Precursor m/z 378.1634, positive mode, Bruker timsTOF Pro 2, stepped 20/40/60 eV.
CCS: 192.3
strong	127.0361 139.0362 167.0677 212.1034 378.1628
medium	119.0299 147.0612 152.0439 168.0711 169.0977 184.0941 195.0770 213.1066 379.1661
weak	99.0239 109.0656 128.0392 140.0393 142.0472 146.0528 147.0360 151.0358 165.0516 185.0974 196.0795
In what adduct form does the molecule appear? [M+H]+
What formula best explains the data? C19H21F2N3O3
Which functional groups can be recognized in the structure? urea, benzene ring, aryl fluoride
In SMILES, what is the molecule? c1cc(F)cc(F)c1C1(CNC(=O)Nc2cc(C3CCOCC3)on2)CC1
